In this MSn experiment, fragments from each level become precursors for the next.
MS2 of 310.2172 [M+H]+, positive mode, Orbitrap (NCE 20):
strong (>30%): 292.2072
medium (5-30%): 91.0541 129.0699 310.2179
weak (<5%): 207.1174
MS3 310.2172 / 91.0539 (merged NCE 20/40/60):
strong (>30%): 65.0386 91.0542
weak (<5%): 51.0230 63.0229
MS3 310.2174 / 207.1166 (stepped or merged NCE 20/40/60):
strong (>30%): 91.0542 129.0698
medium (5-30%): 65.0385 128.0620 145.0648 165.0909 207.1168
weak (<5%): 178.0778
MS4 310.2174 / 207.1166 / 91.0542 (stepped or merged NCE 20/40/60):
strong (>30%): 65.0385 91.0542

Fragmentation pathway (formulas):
C21H28NO+, minus C14H21NO gives C7H7+
C21H28NO+, minus C5H13NO gives C16H15+, minus C9H8 gives C7H7+
formula: C21H27NO
class: Benzene and substituted derivatives / Diphenylmethanes
smiles: OC(CCCN1CCCCC1)(c1ccccc1)c1ccccc1
name: Diphenidol
